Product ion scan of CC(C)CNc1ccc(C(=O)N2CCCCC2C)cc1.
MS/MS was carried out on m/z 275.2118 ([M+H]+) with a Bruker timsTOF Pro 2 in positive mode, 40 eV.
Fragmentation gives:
# m/z (Th)|RelativeIntensity
92.050|93
98.097|21
105.058|69
120.045|312
176.108|999
Ion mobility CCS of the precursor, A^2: 173.4
